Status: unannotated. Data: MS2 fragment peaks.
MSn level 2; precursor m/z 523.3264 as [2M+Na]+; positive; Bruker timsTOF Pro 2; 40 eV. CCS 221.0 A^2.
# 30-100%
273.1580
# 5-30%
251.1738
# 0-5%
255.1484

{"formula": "C14H22N2O2", "rdbe": "5", "smiles": "c1(C)cccc(C)c1C(C)NC(=O)NCC(C)O"}
